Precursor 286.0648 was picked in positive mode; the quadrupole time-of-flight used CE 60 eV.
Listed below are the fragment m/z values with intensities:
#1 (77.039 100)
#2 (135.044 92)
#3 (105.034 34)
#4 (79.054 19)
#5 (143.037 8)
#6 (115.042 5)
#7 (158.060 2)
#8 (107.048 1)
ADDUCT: [M+H]+
FORMULA: C14H11N3O2S
SMILES: c1nc(NCc2ccc3c(c2)OCO3)c2sccc2n1
